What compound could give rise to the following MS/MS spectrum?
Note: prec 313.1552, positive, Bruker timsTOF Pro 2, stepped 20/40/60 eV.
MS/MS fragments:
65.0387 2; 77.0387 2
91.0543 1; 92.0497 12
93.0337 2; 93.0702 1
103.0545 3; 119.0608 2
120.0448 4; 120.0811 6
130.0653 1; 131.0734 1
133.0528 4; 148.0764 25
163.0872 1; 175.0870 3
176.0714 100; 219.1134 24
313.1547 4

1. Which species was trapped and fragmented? [M+H]+
2. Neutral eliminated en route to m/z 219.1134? C6H6O
3. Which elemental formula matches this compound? C18H20N2O3
4. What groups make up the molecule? amide; benzene ring
5. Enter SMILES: CCC(=O)Nc1cccc(C(=O)NCCOc2ccccc2)c1
